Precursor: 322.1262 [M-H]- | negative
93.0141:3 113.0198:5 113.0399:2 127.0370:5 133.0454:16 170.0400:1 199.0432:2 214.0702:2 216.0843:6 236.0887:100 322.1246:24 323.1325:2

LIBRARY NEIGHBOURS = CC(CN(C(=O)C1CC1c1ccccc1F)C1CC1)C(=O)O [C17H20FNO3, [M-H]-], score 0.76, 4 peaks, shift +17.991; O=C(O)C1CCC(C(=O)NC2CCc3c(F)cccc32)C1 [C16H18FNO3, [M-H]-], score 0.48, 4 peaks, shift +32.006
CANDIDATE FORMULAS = C8H21F3N5O3P (+0.2 ppm), C17H19F2NO3 (+0.5 ppm), C20H18FNO2 (+4.1 ppm), C15H18F5NO (+8.1 ppm); 38 CHNOPSFCl formulas within 10 ppm
FORMULA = C17H19F2NO3
PRECURSOR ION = C17H18F2NO3-
SMILES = CC(CN(C(=O)C1CC1c1cccc(F)c1F)C1CC1)C(=O)O
INSTRUMENT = Bruker timsTOF Pro 2
COLLISION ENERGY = stepped 20/40/60 eV
CCS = 247.9
